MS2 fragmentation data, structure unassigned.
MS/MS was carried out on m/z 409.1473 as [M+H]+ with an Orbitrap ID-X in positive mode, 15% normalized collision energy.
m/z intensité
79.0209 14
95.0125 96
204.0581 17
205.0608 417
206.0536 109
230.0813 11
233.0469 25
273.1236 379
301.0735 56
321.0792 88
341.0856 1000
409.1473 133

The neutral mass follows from [M+H]+ as 409.1473 - 1.0073 = 408.1400 Da.
The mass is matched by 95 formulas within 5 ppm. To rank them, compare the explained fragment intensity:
C14H20ClF3N8O -0.1 ppm, 99%
C19H19F3N4O3 -2.2 ppm, 99%
C15H23F6N2O2P -0.3 ppm, 98%
C13H20F3N8O2P +0.3 ppm, 98%
Fragment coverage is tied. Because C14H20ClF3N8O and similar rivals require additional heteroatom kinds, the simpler C19H19F3N4O3 is chosen (-2.2 ppm; RDBE 11).
Here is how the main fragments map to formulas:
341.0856 C14H12F3N4O3+, loss of C5H8
321.0792 C14H11F2N4O3+, loss of C5H9F
273.1236 C15H17N2O3+, loss of C4H3F3N2
206.0536 C7H7F3N3O+, loss of C12H13NO2
205.0608 C10H9N2O3+, loss of C9H11F3N2
Which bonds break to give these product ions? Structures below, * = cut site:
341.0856 *N(CCn1ccc(C(F)(F)F)n1)C(=O)c1cc(-c2ccco2)on1
273.1236 *CCN(C(=O)c1cc(-c2ccco2)on1)C1CCCC1
206.0536 *C(=O)N(*)CCn1ccc(C(F)(F)F)n1
205.0608 *CCN(*)C(=O)c1cc(-c2ccco2)on1
Record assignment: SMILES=O=C(c1cc(-c2ccco2)on1)N(CCn1ccc(C(F)(F)F)n1)C1CCCC1; formula=C19H19F3N4O3
